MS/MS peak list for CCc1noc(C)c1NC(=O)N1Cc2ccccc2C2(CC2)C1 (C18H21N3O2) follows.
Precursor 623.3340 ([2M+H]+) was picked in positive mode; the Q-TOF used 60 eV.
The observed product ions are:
mz,I (%),annotation
95.052,29,C6H7O+
105.071,12,C8H9+
128.062,38,C10H8+
143.085,100,C11H11+
145.065,19,
158.097,46,C11H12N+
160.115,13,C11H14N+
186.090,25,
215.117,26,
Ion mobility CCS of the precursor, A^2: 242.4
